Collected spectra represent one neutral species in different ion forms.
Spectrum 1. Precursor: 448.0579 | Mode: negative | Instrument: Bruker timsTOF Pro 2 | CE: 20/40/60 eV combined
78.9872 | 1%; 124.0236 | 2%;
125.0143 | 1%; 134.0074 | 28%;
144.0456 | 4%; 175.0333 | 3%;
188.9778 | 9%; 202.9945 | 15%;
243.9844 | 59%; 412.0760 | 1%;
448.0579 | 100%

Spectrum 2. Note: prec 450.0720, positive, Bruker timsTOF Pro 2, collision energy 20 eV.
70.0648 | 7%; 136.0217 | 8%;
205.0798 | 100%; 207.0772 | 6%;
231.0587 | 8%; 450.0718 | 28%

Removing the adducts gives 449.0652 from 448.0579 as [M-H]-; 449.0647 from 450.0720 as [M+H]+.
Formula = C20H20ClN3O3S2
Fragments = from the [M+H]+ precursor, 231.0587 C12H11N2OS+, 205.0798 C11H13N2S+, 136.0217 C7H6NS+, 70.0648 C4H8N+
Name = 2-(1,3-benzothiazol-2-yl)-N-[(3-chloro-4-methanesulfonylphenyl)methyl]pyrrolidine-1-carboxamide
Smiles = CS(=O)(=O)c1ccc(CNC(=O)N2CCCC2c2nc3ccccc3s2)cc1Cl
